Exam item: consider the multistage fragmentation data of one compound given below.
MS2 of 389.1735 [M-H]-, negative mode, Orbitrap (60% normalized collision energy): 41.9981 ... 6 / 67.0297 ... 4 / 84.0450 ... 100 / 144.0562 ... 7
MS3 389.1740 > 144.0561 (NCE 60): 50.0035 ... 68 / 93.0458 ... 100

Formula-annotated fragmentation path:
C21H21N6O2- -(C13H15N3O2)-> C8H6N3-
formula: C21H22N6O2
smiles: O=C(NCc1ccc(-n2ccnc2)nc1)Nc1ccc(CN2CCCC2=O)cc1
